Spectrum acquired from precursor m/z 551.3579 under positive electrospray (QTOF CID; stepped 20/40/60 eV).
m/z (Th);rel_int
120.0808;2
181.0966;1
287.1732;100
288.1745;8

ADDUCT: [2M+Na]+
NEUTRAL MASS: 264.1838
FORMULA: C15H24N2O2
FRAGMENTS: 287.1732 C15H24N2NaO2+
RDBE: 5
SMILES: NC(=O)CC1CCN(C(=O)C=C2CCCCC2)CC1
NAME: 2-[1-(2-cyclohexylideneacetyl)piperidin-4-yl]acetamide
